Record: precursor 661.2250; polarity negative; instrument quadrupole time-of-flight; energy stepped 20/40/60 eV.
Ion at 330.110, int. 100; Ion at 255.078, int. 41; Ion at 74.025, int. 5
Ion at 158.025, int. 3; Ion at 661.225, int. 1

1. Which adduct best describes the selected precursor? [2M-H]-
2. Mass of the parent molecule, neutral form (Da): 331.1168
3. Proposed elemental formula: C16H17N3O5
4. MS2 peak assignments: 330.110 C16H16N3O5-; 255.078 C14H11N2O3-; 158.025 C9H4NO2-; 74.025 C2H4NO2-
5. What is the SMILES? Cc1nc(C)c(C(=O)Nc2ccc(CC(=O)NCC(=O)O)cc2)o1
6. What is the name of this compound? 2-{2-[4-(2,4-dimethyl-1,3-oxazole-5-amido)phenyl]acetamido}acetic acid
